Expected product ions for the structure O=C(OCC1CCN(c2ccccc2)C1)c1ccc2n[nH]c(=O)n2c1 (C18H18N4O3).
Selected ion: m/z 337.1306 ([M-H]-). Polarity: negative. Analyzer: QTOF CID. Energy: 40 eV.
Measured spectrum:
133.0283=100% 337.1303=20% 105.0214=12% 177.0175=12% 89.0129=6% 90.0229=5% 121.0168=4% 149.0124=2%
CCS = 193.1
